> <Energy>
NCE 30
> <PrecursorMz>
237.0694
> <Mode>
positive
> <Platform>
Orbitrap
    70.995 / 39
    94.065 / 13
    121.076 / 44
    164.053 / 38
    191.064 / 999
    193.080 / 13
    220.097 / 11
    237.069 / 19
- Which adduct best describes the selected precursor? [M+H]+
- Candidate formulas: C5H11F3N2O5 (+0.5 ppm), C11H12N2O2S (+0.7 ppm), C11H9F5 (-1.3 ppm); 9 CHNOPSFCl formulas within 5 ppm
- What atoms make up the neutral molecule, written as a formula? C11H12N2O2S
- List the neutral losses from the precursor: CH2O2 (formic acid (or H2O + CO)) to 191.064
- Connectivity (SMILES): Cc1ccc(C)n1-c1nc(CC(=O)O)cs1
